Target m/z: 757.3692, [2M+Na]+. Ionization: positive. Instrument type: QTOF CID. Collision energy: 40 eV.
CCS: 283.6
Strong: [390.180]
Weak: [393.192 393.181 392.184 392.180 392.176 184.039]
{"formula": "C21H25N3O3", "smiles": "CN(Cc1ccccc1N1CCOCC1)C(=O)CNC(=O)c1ccccc1", "name": "N-methyl-N-{[2-(morpholin-4-yl)phenyl]methyl}-2-(phenylformamido)acetamide"}
